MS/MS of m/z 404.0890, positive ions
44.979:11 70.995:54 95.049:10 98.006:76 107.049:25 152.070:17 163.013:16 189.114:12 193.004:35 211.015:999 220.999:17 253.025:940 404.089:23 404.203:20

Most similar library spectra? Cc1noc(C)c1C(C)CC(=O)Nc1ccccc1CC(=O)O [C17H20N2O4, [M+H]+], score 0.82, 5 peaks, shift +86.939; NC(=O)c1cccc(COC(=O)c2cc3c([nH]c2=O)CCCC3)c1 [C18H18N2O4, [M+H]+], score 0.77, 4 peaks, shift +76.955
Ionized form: [M+H]+
Determine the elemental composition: C16H16F3N3O4S
Elemental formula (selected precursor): C16H17F3N3O4S+
MS2 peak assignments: 253.025 C8H8F3N2O2S+; 211.015 C6H6F3N2OS+; 193.004 C6H4F3N2S+; 98.006 C4H4NS+
Molecular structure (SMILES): COC(=O)C(NC(=O)COc1ccccc1)(Nc1nc(C)cs1)C(F)(F)F
Instrument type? Orbitrap ID-X
Which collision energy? NCE 15/20/60 merged
